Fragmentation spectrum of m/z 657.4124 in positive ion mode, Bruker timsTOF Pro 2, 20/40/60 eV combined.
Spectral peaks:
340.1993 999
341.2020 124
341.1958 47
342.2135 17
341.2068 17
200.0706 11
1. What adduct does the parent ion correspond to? [2M+Na]+
2. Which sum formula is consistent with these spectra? C18H27N3O2
3. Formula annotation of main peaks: 340.1993 C18H27N3NaO2+
4. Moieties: methoxy, tertiary amine, urea, benzene ring, piperidine, piperazine
5. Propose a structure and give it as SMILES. COc1ccccc1CCNC(=O)N1CCN2CCCCC2C1
6. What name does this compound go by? N-[2-(2-methoxyphenyl)ethyl]-octahydro-1H-pyrido[1,2-a]pyrazine-2-carboxamide
